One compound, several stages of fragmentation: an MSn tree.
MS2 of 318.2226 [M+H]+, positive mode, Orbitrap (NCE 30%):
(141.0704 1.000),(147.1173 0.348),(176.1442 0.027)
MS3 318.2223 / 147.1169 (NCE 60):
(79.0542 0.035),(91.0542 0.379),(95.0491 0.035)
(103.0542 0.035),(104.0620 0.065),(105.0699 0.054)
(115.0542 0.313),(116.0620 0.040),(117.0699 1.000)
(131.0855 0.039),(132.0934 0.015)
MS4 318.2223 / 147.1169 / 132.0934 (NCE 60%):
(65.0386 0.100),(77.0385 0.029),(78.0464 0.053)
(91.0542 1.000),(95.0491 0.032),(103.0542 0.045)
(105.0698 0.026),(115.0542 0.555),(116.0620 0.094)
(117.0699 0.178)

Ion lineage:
C23H28N+, minus C12H13N gives C11H15+, minus CH3 gives C10H12+
Formula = C23H27N
Class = Benzenoids > Naphthalenes
Name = butenafine
Smiles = CN(Cc1ccc(C(C)(C)C)cc1)Cc1cccc2ccccc12
